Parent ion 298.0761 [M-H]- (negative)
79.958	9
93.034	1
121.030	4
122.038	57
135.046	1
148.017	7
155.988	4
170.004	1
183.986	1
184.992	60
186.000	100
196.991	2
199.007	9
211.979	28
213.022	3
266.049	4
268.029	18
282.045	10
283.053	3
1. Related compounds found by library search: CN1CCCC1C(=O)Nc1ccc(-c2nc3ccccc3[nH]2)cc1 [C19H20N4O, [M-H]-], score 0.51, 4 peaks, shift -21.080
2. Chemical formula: C13H17NO5S
3. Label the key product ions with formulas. 268.029 C11H10NO5S-, 184.992 C7H5O4S-, 122.038 C7H6O2-
4. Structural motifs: carboxylic acid, methoxy, sulfonamide, benzene ring
5. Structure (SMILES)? C=CC(C)NS(=O)(=O)c1ccc(OC)c(CC(=O)O)c1
6. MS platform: Bruker timsTOF Pro 2
7. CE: 40 eV
8. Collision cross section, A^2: 170.2
